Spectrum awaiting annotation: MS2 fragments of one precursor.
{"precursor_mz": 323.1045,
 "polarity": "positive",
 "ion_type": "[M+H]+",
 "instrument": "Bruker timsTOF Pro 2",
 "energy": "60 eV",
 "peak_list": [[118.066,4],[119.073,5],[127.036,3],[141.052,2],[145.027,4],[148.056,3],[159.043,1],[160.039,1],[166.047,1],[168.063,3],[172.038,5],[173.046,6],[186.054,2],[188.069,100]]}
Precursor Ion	C13H18F3N2O2S+
Fragments	188.069 C9H9F3N+, 172.038 C8H5F3N+, 145.027 C7H4F3+, 119.073 C8H9N+, 118.066 C8H8N+
Formula	C13H17F3N2O2S
Rdbe	5
Smiles	CCS(=O)(=O)N1CCN(c2cccc(C(F)(F)F)c2)CC1
Name	1-(ethanesulfonyl)-4-[3-(trifluoromethyl)phenyl]piperazine
